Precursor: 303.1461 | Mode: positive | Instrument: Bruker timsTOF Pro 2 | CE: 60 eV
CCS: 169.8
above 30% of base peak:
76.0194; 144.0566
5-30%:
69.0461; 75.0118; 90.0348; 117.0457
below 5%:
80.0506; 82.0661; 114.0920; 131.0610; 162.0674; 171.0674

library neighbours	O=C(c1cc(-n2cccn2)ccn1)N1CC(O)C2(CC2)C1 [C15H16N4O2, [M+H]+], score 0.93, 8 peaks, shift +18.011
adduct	[M+H]+
candidate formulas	C8H24ClN6O2P (+0.4 ppm), C15H18N4O3 (+3.1 ppm), C12H24F2O4S (+8.2 ppm); 32 CHNOPSFCl formulas within 10 ppm
formula	C15H18N4O3
smiles	COC1CC(CO)N(C(=O)c2cc(-n3cccn3)ccn2)C1
name	[(2S,4R)-4-methoxy-1-[4-(1H-pyrazol-1-yl)pyridine-2-carbonyl]pyrrolidin-2-yl]methanol
